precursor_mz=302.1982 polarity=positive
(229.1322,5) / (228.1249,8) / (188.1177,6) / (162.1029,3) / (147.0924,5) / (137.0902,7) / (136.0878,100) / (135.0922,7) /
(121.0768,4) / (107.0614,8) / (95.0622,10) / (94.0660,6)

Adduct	[M+H]+
Neutral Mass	301.1903
Candidate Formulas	C8H25ClFN9 (+1.2 ppm), C16H23N5O (+2.2 ppm), C15H27NO5 (+6.6 ppm); 10 CHNOPSFCl formulas within 10 ppm
Formula	C16H23N5O
Fragments	228.1249 C12H14N5+, 136.0878 C7H10N3+, 95.0622 C5H7N2+
Smiles	COCC1CN(c2ncc(C)c(C)n2)CC1c1cnn(C)c1
Instrument	Bruker timsTOF Pro 2
Collision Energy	40 eV
Ccs	179.1
